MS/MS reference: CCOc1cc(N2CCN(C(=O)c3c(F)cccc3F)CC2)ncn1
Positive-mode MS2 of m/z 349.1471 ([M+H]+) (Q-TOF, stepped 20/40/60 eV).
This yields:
113.020 7 C6H3F2+
141.016 100 C7H3F2O+
184.058 4 C9H8F2NO+
210.073 6 C11H10F2NO+
321.117 22 C15H15F2N4O2+
349.149 91 C17H19F2N4O2+
